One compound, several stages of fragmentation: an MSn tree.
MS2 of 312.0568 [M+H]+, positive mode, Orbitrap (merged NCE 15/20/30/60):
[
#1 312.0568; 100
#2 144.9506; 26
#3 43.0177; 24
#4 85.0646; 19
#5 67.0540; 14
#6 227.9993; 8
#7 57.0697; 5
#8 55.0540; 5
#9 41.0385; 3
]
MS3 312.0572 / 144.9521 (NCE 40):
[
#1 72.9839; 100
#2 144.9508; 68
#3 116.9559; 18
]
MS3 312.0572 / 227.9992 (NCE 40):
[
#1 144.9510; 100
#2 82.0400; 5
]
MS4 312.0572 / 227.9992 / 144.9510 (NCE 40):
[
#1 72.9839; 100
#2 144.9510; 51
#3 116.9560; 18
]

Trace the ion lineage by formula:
C13H15ClN3O2S+, minus C8H13N3O gives C5H2ClOS+
C13H15ClN3O2S+, minus C5H8O gives C8H7ClN3OS+, minus C3H5N3 gives C5H2ClOS+
1. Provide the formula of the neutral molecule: C13H14ClN3O2S
2. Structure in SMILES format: O=C(Nc1cnn(CC2CCCO2)c1)c1ccc(Cl)s1
